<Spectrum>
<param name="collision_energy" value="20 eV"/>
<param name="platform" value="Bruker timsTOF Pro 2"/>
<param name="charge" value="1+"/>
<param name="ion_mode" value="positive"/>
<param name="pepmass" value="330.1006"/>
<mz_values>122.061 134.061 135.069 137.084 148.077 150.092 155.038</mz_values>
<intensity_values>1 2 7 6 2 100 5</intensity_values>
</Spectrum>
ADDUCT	[M+H]+
NEUTRAL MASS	329.0931
PRECURSOR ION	C17H17ClN3O2+
FRAGMENTS	150.092 C9H12NO+
FORMULA	C17H16ClN3O2
RDBE	11
GROUPS	methoxy; aniline nitrogen; benzene ring; aryl chloride
SMILES	COc1ccc(C)cc1NCc1nc(-c2cccc(Cl)c2)no1
